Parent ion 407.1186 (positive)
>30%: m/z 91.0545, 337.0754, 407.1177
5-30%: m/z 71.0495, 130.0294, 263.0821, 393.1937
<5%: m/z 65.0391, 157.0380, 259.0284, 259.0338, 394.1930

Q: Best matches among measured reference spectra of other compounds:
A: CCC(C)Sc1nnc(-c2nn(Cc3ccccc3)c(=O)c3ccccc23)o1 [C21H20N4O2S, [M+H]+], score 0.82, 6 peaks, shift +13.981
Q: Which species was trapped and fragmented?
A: [M+H]+
Q: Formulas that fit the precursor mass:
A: C13H22F4N4O2S2 (-1.7 ppm), C21H18N4O3S (+3.4 ppm), C15H26ClF3N2OS2 (-3.4 ppm), C20H21Cl2FN4 (-3.5 ppm), C18H20ClFN6S (-7.3 ppm); 202 CHNOPSFCl formulas within 10 ppm
Q: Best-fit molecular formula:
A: C21H18N4O3S
Q: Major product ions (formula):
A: 337.0754 C17H13N4O2S+; 130.0294 C8H4NO+; 91.0545 C7H7+; 71.0495 C4H7O+
Q: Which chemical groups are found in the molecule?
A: thioether; benzene ring
Q: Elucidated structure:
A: O=c1c2ccccc2c(-c2nnc(SC3CCOC3)o2)nn1Cc1ccccc1
Q: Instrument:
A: Bruker timsTOF Pro 2
Q: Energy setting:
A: stepped 20/40/60 eV
Q: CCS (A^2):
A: 200.0
